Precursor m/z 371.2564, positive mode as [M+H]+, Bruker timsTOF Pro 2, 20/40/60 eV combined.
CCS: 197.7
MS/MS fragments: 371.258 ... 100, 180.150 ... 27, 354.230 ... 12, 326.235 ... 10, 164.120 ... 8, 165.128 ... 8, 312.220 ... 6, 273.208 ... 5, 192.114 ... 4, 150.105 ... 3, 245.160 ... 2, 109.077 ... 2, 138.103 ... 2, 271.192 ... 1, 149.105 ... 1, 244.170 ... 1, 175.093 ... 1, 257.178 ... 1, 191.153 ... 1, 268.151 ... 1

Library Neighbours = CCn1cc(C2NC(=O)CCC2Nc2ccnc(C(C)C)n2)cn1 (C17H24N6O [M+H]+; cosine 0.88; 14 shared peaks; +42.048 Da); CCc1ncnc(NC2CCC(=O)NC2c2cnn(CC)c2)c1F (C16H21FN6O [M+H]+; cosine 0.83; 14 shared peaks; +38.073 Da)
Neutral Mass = 370.2481
Formula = C20H30N6O
Fragments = 354.230 C20H28N5O+; 326.235 C19H28N5+; 180.150 C10H18N3+
Rdbe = 9
Smiles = CCn1cc(C2NC(=O)CCC2Nc2cc(C(C)C)nc(C(C)C)n2)cn1
